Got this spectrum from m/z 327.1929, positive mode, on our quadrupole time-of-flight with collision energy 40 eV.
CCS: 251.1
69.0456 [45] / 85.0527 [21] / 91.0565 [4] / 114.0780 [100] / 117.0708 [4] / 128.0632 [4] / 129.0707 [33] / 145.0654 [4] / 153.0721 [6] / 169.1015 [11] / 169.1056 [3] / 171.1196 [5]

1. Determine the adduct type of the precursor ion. [M+H]+
2. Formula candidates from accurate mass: C17H22N6O (+0.4 ppm), C14H28F2N2O2S (+5.1 ppm), C9H23FN8O4 (+9.2 ppm); 32 CHNOPSFCl formulas within 10 ppm
3. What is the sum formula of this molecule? C17H22N6O
4. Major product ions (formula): 171.1196 C13H15+, 169.1015 C13H13+, 153.0721 C12H9+, 129.0707 C10H9+, 117.0708 C9H9+, 114.0780 C3H8N5+, 85.0527 C2H5N4+, 69.0456 C3H5N2+
5. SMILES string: Cn1nnc(CNC(=O)NC2C3CCC2Cc2ccccc2C3)n1
6. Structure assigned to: 3-[(2-methyl-2H-1,2,3,4-tetrazol-5-yl)methyl]-1-{tricyclo[8.2.1.0,3,8]trideca-3,5,7-trien-13-yl}urea
